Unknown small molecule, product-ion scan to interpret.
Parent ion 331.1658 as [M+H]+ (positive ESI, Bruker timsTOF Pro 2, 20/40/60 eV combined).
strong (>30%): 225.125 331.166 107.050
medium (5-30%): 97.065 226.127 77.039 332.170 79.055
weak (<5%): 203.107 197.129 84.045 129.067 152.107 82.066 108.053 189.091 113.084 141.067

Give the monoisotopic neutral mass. 330.1580
What's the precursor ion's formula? C18H23N2O4+
Q: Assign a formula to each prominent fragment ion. 225.125 C11H17N2O3+; 107.050 C7H7O+; 97.065 C6H9O+
Calculated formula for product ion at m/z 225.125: C11H17N2O3+
Formula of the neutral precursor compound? C18H22N2O4
Compound: 3-{4,5-dihydro-3H-spiro[1,4-benzoxazepine-2,4'-oxan]-4-yl}piperidine-2,6-dione
Any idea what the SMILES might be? N1(C2CCC(=O)NC2=O)Cc2ccccc2OC2(CCOCC2)C1
